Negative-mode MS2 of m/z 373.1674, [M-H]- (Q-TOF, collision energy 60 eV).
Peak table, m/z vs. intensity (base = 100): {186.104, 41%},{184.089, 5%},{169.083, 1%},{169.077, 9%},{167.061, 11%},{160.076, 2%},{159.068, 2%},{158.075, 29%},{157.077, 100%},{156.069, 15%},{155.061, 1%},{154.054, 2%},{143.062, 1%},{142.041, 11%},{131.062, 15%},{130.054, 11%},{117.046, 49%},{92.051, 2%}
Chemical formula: C22H22N4O2
Assigned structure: O=C(Nc1ccc(C(=O)N2CCCC2c2nc3ccccc3[nH]2)cc1)C1CC1
